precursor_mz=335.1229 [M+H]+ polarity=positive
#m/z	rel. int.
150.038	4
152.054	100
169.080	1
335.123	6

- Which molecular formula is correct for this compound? C17H19FN2O2S
- Formula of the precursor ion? C17H20FN2O2S+
- Which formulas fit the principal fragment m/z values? 150.038 C8H8NS+
- Can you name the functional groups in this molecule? amide; methoxy; benzene ring; thiazole; aryl fluoride
- Structure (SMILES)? COc1ccc(CC(=O)NC(c2nc(C)cs2)C2CC2)cc1F
- Which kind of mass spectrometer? Bruker timsTOF Pro 2
- Collision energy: 20 eV
- Collision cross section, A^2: 178.4
